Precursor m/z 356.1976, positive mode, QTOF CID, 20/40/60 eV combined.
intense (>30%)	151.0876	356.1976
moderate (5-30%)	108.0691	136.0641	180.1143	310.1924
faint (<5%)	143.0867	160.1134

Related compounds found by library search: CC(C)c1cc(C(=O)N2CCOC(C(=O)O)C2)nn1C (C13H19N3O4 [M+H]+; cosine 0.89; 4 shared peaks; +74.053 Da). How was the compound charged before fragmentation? [M+H]+. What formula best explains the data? C20H25N3O3. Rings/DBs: 10. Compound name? 1-[1-methyl-5-(propan-2-yl)-1H-pyrazole-3-carbonyl]-4-phenylpiperidine-4-carboxylic acid. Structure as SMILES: CC(C)c1cc(C(=O)N2CCC(C(=O)O)(c3ccccc3)CC2)nn1C.
